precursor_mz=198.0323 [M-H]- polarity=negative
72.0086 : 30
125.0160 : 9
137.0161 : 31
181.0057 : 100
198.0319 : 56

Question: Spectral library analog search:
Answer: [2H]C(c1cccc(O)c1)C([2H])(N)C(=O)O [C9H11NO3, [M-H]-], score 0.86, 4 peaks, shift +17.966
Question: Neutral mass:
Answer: 199.0400
Question: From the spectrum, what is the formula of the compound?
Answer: C9H10ClNO2
Question: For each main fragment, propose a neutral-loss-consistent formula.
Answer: 181.0057 C9H6ClO2-; 137.0161 C8H6Cl-; 72.0086 C2H2NO2-
Question: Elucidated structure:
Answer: NC(Cc1ccc(Cl)cc1)C(=O)O
Question: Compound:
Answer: Fenclonine
Question: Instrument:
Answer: Orbitrap ID-X, MSn scans merged into one pseudo-MS2
Question: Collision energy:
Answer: NCE 20/30/40/60 merged
